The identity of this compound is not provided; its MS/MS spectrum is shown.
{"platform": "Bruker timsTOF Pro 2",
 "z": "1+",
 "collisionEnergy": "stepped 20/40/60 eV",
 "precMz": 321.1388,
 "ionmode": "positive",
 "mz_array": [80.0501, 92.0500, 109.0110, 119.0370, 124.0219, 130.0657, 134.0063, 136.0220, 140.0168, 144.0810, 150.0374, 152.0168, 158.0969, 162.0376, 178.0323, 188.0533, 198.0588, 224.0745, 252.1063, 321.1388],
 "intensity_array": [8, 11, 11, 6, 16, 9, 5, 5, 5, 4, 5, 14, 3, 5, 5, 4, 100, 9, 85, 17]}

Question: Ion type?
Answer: [M+H]+
Question: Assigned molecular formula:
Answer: C15H20N4O2S
Question: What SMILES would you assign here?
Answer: C1CC(n2ccnn2)CCN1c1ccccc1S(=O)(=O)CC
